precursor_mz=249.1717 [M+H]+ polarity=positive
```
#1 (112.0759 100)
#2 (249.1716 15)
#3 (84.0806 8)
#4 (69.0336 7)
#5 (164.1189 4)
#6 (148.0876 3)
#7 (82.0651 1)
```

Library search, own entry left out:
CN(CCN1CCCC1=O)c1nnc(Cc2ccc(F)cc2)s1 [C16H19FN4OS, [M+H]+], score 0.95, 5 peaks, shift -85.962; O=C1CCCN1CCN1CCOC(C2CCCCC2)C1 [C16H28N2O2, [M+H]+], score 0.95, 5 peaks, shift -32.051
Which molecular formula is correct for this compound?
C13H20N4O
rdbe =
6
SMILES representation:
Cc1cnc(C)c(N(C)CCN2CCCC2=O)n1
MS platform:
Bruker timsTOF Pro 2
Energy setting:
20/40/60 eV combined
CCS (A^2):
153.9
